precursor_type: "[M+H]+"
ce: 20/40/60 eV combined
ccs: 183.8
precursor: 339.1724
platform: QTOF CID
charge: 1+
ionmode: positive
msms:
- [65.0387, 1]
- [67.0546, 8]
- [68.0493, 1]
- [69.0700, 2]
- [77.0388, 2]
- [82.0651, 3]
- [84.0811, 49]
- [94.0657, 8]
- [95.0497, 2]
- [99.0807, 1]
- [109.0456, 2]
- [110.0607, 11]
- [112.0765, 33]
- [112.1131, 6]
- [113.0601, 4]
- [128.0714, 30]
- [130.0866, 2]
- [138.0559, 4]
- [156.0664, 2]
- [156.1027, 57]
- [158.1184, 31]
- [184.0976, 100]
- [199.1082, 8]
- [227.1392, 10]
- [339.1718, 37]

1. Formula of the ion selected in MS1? C17H24FN2O4+
2. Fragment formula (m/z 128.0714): C6H10NO2+
3. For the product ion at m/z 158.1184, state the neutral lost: C9H8FNO2
4. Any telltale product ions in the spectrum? 84.0811 = tetrahydropyridinium (piperidine type)
5. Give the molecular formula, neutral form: C17H23FN2O4
6. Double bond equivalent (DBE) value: 7
7. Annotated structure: CCOC(=O)C1CCN(C(=O)NCCOc2ccc(F)cc2)CC1
